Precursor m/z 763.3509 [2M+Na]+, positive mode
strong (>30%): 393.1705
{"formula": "C20H23FN4O2", "instrument": "Bruker timsTOF Pro 2", "collision_energy": "40 eV", "ccs": "271.8"}
